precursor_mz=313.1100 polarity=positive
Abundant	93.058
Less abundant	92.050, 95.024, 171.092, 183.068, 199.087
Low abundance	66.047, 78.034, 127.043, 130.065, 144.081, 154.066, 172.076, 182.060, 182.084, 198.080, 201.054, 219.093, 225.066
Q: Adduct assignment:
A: [M+H]+
Q: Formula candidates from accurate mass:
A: C11H16F4N4S (-1.5 ppm), C16H13FN4O2 (+1.5 ppm), C12H22Cl2N2O3 (+6.3 ppm); 50 CHNOPSFCl formulas within 10 ppm
Q: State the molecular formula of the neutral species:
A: C16H13FN4O2
Q: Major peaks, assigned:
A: 219.093 C12H12FN2O+, 199.087 C12H11N2O+, 171.092 C11H11N2+, 95.024 C4H3N2O+, 92.050 C6H6N+
Q: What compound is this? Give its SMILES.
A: c1(C(=O)Nc2ccc(OCc3ccccn3)c(F)c2)cnc[nH]1
Q: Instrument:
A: Bruker timsTOF Pro 2
Q: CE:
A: 40 eV
Q: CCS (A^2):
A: 177.3
